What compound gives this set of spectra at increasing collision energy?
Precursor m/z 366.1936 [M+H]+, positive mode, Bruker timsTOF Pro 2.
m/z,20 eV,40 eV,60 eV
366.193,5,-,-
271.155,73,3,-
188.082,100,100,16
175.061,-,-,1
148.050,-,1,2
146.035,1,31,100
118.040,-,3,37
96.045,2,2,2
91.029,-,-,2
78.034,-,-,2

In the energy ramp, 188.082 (C10H10N3O+) starts as the base peak and 146.035 (C7H4N3O+) ends as it.
Q: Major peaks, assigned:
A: 271.155 C15H19N4O+, 188.082 C10H10N3O+, 146.035 C7H4N3O+, 118.040 C6H4N3+
Q: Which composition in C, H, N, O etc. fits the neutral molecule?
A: C20H23N5O2
Q: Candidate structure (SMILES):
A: c1ccc(OC2CCN(C(=O)c3cnc4c(cnn4C(C)C)c3)CC2)nc1
